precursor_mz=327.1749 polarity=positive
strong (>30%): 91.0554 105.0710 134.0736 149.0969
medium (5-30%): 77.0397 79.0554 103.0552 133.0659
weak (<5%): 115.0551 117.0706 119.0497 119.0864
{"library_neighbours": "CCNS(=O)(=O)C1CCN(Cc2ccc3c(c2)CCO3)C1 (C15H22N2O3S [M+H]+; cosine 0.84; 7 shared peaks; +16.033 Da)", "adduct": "[M+H]+", "candidate_formulas": "C14H20F2N6O (+2.9 ppm), C16H26N2O3S (+3.7 ppm), C21H26OS (-8.6 ppm); 37 CHNOPSFCl formulas within 10 ppm", "formula": "C16H26N2O3S", "precursor_ion": "C16H27N2O3S+", "fragments": "149.0969 C10H13O+, 105.0710 C8H9+, 91.0554 C7H7+", "smiles": "COc1c(C)cc(CN2CCC(S(=O)(=O)NCC)C2)cc1C", "name": "N-ethyl-1-[(4-methoxy-3,5-dimethylphenyl)methyl]pyrrolidine-3-sulfonamide", "instrument": "Bruker timsTOF Pro 2", "collision_energy": "60 eV"}
